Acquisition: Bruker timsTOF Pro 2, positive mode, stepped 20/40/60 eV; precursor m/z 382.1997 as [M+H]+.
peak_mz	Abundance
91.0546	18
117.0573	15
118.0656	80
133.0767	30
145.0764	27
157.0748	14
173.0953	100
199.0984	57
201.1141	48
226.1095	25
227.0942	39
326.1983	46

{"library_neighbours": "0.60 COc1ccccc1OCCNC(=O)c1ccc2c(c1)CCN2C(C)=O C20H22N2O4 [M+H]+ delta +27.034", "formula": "C19H23N7O2", "precursor_ion": "C19H24N7O2+", "fragments": "91.0546 C7H7+", "groups": "amide, benzene ring", "smiles": "Cc1ccc(-c2nnn(Cc3nc(CC(=O)NC4CCCCC4)no3)n2)cc1"}
